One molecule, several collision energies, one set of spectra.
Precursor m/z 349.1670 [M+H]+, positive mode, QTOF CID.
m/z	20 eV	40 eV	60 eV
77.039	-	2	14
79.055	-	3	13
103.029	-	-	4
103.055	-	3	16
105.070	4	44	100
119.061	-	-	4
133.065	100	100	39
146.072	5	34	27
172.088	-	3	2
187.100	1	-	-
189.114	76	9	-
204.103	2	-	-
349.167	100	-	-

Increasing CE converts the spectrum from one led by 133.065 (C9H9O+) to one led by 105.070 (C8H9+).
- Assign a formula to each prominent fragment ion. 189.114 C10H13N4+; 146.072 C8H8N3+; 133.065 C9H9O+; 105.070 C8H9+; 103.055 C8H7+; 79.055 C6H7+; 77.039 C6H5+
- Neutral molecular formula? C20H20N4O2
- Which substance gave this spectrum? 2-[4-(3,4-dihydro-2H-1-benzopyran-4-carbonyl)piperazin-1-yl]pyridine-4-carbonitrile
- Resolved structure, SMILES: N#Cc1ccnc(N2CCN(C(=O)C3CCOc4ccccc43)CC2)c1
